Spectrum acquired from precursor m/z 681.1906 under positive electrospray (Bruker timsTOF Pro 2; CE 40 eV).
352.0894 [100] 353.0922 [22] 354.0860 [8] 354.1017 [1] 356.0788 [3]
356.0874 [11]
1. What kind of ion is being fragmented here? [2M+Na]+
2. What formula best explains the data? C17H16FN3OS
3. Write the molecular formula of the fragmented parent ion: C34H32F2N6NaO2S2+
4. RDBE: 11
